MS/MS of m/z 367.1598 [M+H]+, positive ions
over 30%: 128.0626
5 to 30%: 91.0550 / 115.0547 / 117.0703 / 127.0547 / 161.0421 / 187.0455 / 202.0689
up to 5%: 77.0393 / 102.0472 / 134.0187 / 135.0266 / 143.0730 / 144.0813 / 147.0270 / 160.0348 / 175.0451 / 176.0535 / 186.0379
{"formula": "C20H22N4OS", "fragments": "202.0689 C12H12NS+; 187.0455 C11H9NS+; 186.0379 C11H8NS+; 91.0550 C7H7+", "smiles": "C#CCCC1(CCC(=O)NC(C)c2ccc(-c3csc(C)n3)cc2)N=N1", "instrument": "Bruker timsTOF Pro 2", "collision_energy": "60 eV", "ccs": "184.8"}
